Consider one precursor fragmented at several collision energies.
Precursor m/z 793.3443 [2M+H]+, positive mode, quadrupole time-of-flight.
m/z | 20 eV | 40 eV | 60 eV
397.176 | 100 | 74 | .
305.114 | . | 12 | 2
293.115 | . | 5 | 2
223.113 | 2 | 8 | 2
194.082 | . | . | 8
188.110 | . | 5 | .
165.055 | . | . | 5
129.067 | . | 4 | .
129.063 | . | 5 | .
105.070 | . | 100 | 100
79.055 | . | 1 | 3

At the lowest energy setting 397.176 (C22H25N2O5+) is the base peak; at the highest, 105.070 (C8H9+) is.
{"formula": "C22H24N2O5", "smiles": "c1cc(C)ccc1CN1C(=O)CCC1C(=O)NCc1cccc(OCC(=O)O)c1"}
